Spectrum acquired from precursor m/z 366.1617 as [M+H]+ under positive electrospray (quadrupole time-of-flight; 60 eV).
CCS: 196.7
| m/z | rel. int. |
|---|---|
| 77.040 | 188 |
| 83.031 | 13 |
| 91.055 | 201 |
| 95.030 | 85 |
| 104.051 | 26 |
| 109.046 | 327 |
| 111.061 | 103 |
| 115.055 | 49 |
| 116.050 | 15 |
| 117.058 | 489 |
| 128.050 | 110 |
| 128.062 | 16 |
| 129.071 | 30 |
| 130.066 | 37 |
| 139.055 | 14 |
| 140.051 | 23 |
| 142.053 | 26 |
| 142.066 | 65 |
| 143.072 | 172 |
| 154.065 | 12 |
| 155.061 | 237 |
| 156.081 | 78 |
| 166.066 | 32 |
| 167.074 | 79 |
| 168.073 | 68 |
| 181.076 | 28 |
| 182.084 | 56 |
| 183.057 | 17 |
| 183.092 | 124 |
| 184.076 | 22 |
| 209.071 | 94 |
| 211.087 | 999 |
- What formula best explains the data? C21H20FN3O2
- Connectivity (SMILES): O=C(NCc1ccc(CO)c(F)c1)c1nn(-c2ccccc2)c2c1CCC2
- Which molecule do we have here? N-{[3-fluoro-4-(hydroxymethyl)phenyl]methyl}-1-phenyl-1H,4H,5H,6H-cyclopenta[c]pyrazole-3-carboxamide
